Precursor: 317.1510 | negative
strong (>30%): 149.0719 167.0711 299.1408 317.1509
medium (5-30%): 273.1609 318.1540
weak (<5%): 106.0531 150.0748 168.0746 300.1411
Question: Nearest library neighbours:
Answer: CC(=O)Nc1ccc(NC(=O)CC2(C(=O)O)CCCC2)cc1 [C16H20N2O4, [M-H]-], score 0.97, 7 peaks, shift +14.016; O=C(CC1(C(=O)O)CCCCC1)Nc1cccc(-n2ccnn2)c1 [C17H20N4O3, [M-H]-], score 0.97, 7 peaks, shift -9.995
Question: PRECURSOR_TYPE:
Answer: [M-H]-
Question: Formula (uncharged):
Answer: C17H22N2O4
Question: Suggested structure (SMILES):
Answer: CC(=O)Nc1ccc(NC(=O)CC2(C(=O)O)CCCCC2)cc1
Question: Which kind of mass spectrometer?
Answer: Bruker timsTOF Pro 2
Question: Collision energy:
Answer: 20 eV
Question: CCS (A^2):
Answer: 182.4
